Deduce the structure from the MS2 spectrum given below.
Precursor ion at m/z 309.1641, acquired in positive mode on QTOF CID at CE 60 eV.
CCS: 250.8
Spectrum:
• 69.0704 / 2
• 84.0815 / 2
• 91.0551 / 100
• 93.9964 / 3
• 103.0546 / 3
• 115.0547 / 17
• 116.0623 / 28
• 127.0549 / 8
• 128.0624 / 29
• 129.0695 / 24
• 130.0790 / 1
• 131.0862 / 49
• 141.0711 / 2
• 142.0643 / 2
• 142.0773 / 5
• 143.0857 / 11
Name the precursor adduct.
[M+H]+
From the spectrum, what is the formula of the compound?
C16H24N2O2S
Functional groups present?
sulfonamide; benzene ring
Structural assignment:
CC(C1CC1)N(C)S(=O)(=O)NC1CCc2ccccc2C1
